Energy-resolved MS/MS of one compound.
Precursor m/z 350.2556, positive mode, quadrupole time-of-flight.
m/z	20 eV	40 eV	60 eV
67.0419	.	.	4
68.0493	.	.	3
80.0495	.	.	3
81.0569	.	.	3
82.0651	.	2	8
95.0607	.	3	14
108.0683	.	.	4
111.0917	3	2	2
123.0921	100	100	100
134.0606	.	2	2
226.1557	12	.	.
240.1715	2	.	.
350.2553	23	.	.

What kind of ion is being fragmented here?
[M+H]+
Peak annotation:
226.1557 C11H20N3O2+, 123.0921 C7H11N2+, 95.0607 C5H7N2+
Which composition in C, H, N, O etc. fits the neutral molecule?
C18H31N5O2
Canonical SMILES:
CCc1nn(C)cc1CN1CCN(C(C)C(=O)N2CCOCC2)CC1
